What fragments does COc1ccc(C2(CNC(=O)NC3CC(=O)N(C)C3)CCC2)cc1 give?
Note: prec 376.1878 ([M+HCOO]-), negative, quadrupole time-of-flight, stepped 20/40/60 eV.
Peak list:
96.0458 6 C5H6NO-
119.0244 2
233.1305 57 C13H17N2O2-
328.1488 4
330.1829 100 C18H24N3O3-
376.1886 13
CCS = 194.2
